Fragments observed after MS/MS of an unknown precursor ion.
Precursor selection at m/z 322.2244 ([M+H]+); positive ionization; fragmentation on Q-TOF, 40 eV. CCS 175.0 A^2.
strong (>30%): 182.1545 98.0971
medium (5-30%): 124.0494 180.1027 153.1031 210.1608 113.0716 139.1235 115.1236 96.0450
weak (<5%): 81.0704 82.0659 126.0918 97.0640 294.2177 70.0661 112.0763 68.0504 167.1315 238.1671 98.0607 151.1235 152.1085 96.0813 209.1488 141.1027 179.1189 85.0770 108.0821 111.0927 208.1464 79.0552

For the [M+H]+ case the neutral comes to 322.2244 - 1.0073 = 321.2171 Da.
10 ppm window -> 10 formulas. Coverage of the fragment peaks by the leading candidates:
C13H28FN5O3 -1.5 ppm, 74%
C16H27N5O2 +2.0 ppm, 99%
C11H28ClN9 +4.7 ppm, 78%
C11H25F2N9 -9.3 ppm, 83%
C14H26F3N5 +9.6 ppm, 93%
A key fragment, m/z 180.1027, matches C10H14NO2+ derived from C16H27N5O2 and has no counterpart in C14H26F3N5.
Record: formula C16H27N5O2; mass accuracy +2.0 ppm; RDBE 6; chosen by fragment support.
Major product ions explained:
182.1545 C11H20NO+, loss of C5H8N4O
180.1027 C10H14NO2+, loss of C6H14N4
153.1031 C8H13N2O+, loss of C8H15N3O
139.1235 C8H15N2+, loss of C8H13N3O2
124.0494 C5H6N3O+, loss of C11H22N2O
115.1236 C6H15N2+, loss of C10H13N3O2
98.0971 C6H12N+, loss of C10H16N4O2
Proposed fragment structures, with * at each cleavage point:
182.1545 *C(C)CN(CC(*)C)C(=O)C(C)(C)C
153.1031 *CC(=O)N1C(C)CN(*)CC1C
124.0494 *C(=O)Cc1cnnn1C
115.1236 *N1CC(C)N(*)C(C)C1
Which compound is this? 1-{3,5-dimethyl-4-[2-(1-methyl-1H-1,2,3-triazol-5-yl)acetyl]piperazin-1-yl}-2,2-dimethylpropan-1-one, C16H27N5O2, SMILES CC1CN(C(=O)C(C)(C)C)CC(C)N1C(=O)Cc1cnnn1C.
Caveat: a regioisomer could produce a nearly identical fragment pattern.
